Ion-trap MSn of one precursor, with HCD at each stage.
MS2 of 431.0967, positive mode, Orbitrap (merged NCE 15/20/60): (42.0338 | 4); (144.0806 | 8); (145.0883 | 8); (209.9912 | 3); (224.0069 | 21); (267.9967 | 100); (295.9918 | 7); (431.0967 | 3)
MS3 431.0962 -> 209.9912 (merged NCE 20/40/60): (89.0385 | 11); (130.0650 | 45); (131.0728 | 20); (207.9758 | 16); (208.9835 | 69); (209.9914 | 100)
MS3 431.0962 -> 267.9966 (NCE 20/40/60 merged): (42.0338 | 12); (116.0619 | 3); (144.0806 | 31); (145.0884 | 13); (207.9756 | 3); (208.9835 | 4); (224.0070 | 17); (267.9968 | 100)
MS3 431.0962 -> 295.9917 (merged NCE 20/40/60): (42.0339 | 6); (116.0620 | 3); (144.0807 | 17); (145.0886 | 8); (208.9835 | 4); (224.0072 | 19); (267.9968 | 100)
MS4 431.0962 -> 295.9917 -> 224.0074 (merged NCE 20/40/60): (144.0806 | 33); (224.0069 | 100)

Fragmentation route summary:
C21H24BrN2O3+ -(C12H15NO3)-> C9H9BrN+
C21H24BrN2O3+ -(C10H13NO)-> C11H11BrNO2+
C21H24BrN2O3+ -(C9H13N)-> C12H11BrNO3+ -(C2O3)-> C10H11BrN+
1. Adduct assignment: [M+H]+
2. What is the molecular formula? C21H23BrN2O3
3. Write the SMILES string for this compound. COC(=O)N1CCc2ccc(Br)cc2C1C(=O)Nc1c(C)cc(C)cc1C
